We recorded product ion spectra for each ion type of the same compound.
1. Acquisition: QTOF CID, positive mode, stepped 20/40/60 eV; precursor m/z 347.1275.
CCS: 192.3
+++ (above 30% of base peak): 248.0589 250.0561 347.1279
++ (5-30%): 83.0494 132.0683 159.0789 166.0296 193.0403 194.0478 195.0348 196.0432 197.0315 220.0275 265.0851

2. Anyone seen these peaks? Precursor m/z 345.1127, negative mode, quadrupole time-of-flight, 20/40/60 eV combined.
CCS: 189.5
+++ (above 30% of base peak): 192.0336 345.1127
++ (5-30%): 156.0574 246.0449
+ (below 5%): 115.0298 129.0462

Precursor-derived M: 346.1202 from 347.1275 as [M+H]+, 346.1200 from 345.1127 as [M-H]-.
formula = C17H19ClN4O2
fragments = from the [M-H]- precursor, 246.0449 C12H9ClN3O-; 192.0336 C9H7ClN3-; 156.0574 C9H6N3-
smiles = CC1CC1C(=O)NCCC(=O)Nc1ccc(-n2ccnc2)c(Cl)c1
